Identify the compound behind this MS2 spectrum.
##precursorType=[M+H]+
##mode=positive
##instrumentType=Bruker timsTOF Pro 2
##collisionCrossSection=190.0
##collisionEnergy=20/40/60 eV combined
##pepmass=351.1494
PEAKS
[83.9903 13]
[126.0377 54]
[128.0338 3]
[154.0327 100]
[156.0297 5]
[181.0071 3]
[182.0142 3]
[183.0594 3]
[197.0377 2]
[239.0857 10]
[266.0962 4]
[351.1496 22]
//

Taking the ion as [M+H]+, the neutral mass is 351.1494 - 1.0073 = 350.1421 Da.
71 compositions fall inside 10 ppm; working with C16H22N4O3S (+2.5 ppm; RDBE 8).
Key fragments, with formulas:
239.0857 C11H15N2O2S+, loss of C5H8N2O
183.0594 C8H11N2OS+, loss of C8H12N2O2
154.0327 C7H8NOS+, loss of C9H15N3O2
126.0377 C6H8NS+, loss of C10H15N3O3
83.9903 C3H2NS+, loss of C13H21N3O3
Candidate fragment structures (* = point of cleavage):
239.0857 *C1COCCN1C(=O)c1cnc(C(C)C)s1
183.0594 *CN(*)C(=O)c1cnc(C(C)C)s1
154.0327 *C(=O)c1cnc(C(C)C)s1
126.0377 *c1cnc(C(C)C)s1
Correct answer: CC(C)c1nnc(C2COCCN2C(=O)c2cnc(C(C)C)s2)o1 with formula C16H22N4O3S
